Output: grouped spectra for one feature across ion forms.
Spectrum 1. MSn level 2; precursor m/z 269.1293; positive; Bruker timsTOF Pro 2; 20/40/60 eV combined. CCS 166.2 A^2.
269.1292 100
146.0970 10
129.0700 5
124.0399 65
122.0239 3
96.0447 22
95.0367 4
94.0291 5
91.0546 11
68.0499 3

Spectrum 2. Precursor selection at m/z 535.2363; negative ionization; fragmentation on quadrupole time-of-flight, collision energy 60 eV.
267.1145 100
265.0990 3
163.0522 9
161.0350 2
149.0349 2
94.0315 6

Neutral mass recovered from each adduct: 268.1220 from 269.1293 as [M+H]+, 268.1218 from 535.2363 as [2M-H]-.
{"formula": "C16H16N2O2", "fragments": "from the [M+H]+ precursor, 146.0970 C10H12N+; 124.0399 C6H6NO2+; 96.0447 C5H6NO+; 94.0291 C5H4NO+; 91.0546 C7H7+", "smiles": "O=C(c1cncc(O)c1)N1CCC(c2ccccc2)C1"}
